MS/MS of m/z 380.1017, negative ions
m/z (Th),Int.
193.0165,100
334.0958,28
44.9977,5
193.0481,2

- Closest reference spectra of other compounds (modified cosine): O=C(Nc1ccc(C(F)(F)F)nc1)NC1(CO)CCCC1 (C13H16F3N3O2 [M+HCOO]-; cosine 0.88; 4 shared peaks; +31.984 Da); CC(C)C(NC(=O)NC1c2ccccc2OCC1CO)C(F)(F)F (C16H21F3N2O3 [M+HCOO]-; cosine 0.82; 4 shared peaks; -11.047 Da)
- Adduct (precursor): [M+HCOO]-
- Candidate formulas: C16H18ClN3O3 (-0.5 ppm), C8H20Cl2FN7O2 (-1.4 ppm), C15H10FN9 (-2.5 ppm); 32 CHNOPSFCl formulas within 5 ppm
- Formula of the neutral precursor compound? C16H18ClN3O3
- Exercise: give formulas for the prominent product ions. 334.0958 C16H17ClN3O3-; 193.0165 C9H6ClN2O-
- Canonical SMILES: O=C(Nc1cc(-c2cccc(Cl)c2)on1)NC1CCC(O)CC1
- Instrument: Orbitrap ID-X
- CE: NCE 20
